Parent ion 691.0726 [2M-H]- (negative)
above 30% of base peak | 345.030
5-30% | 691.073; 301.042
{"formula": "C13H15ClN2O5S", "smiles": "CC1(CNS(=O)(=O)c2ccc(C(=O)O)c(Cl)c2)CCC(=O)N1", "instrument": "Bruker timsTOF Pro 2", "collision_energy": "20 eV", "ccs": "240.5"}
